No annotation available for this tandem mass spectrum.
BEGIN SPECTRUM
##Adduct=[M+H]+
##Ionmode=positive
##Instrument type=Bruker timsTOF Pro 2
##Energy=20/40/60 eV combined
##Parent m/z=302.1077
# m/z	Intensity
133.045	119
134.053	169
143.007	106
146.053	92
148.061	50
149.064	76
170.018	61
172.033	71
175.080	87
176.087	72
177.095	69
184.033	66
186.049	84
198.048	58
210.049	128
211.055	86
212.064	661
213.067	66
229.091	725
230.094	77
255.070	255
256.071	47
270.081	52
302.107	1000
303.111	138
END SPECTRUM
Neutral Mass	301.0993
Precursor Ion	C13H18ClFN3O2+
Fragments	255.070 C12H13ClFN2O+, 229.091 C11H15ClFN2+, 212.064 C11H12ClFN+
Formula	C13H17ClFN3O2
Rdbe	6
Groups	tertiary amine; urea; benzene ring; pyrrolidine; aryl fluoride; aryl chloride
Smiles	C1CN(C)C(c2ccc(Cl)c(F)c2)C1NC(=O)NOC
